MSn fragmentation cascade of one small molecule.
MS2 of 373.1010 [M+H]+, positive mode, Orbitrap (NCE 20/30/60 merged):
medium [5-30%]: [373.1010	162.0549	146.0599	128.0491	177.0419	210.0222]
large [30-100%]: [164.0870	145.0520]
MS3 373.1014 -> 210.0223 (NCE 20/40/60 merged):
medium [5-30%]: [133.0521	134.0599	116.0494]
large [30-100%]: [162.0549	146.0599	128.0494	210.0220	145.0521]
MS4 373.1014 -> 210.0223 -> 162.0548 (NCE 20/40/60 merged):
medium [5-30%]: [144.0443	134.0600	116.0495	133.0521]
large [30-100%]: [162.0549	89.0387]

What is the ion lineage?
C19H18FN2O3S+ -(C10H10FN)-> C9H8NO3S+ -(OS)-> C9H8NO2+
Predicted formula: C19H17FN2O3S. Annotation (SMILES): Cc1cc(F)cc2c1CN(S(=O)(=O)c1ccc3[nH]c(=O)ccc3c1)CC2.
